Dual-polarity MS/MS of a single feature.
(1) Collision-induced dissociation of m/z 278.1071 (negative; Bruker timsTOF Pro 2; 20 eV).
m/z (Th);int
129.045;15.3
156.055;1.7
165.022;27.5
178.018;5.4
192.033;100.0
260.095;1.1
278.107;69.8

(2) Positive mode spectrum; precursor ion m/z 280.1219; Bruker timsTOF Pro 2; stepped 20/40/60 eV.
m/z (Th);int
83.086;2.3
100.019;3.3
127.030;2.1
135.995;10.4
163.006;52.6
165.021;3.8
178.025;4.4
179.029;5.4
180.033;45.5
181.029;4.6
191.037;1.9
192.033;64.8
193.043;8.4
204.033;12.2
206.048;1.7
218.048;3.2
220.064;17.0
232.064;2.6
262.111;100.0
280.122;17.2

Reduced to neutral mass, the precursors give 279.1144 from 278.1071 as [M-H]-, 279.1146 from 280.1219 as [M+H]+.
Chemical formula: C14H18ClN3O. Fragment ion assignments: from the [M-H]- precursor, 192.033 C9H7ClN3-; 178.018 C8H5ClN3-; 165.022 C8H6ClN2-; 129.045 C8H5N2-. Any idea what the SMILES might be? CC(C)C(C)(O)CNc1ccc2cc(Cl)cnc2n1. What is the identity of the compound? 1-[(6-chloro-1,8-naphthyridin-2-yl)amino]-2,3-dimethylbutan-2-ol.
